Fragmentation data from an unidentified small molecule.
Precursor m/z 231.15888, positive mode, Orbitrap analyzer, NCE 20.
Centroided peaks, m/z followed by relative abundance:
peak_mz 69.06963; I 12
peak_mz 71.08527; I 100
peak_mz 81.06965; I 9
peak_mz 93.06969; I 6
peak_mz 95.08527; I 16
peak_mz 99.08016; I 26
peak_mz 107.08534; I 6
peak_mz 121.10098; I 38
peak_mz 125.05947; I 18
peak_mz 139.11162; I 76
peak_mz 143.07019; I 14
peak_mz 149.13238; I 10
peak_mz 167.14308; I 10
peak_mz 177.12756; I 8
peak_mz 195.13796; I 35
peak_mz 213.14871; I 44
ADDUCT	[M+H]+
FORMULA	C12H22O4
SMILES	C1CC(C(C)C(=O)O)OC1C(C)C(O)CC
